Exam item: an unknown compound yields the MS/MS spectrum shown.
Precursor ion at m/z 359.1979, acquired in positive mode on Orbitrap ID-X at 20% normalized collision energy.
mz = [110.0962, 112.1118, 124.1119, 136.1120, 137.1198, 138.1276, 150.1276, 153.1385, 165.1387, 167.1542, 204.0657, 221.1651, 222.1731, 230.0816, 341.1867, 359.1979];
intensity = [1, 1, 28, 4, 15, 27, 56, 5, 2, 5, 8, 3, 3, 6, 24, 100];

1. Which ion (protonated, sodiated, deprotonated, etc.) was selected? [M+H]+
2. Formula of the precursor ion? C20H27N2O4+
3. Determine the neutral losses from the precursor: H2O (water) to 341.1867
4. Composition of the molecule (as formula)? C20H26N2O4
5. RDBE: 9
6. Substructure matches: amide; tertiary amine; benzene ring; pyrrolidine
7. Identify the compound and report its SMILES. CC(Oc1ccc2c(c1)OCO2)C(=O)N1CC(N2CC3CCCC3C2)C1
